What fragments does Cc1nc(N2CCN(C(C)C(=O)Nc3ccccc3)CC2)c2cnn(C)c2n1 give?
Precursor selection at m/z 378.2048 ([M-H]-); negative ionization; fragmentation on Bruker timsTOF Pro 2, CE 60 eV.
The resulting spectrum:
92.0511  43 (C6H6N-); 121.0520  36; 146.0612  11 (C9H8NO-); 147.0551  14 (C8H7N2O-); 161.0829  5 (C8H9N4-); 162.0782  100 (C7H8N5-); 176.0922  4
